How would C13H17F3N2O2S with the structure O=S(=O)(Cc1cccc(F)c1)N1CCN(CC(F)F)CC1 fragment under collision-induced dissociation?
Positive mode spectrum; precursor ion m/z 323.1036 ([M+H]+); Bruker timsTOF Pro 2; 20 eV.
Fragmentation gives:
109.045: 100 <C7H6F+>
147.074: 4 <C6H9F2N2+>
149.089: 28 <C6H11F2N2+>
197.056: 7 <C6H11F2N2OS+>
259.142: 40
323.104: 28 <C13H18F3N2O2S+>
CCS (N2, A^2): 168.2
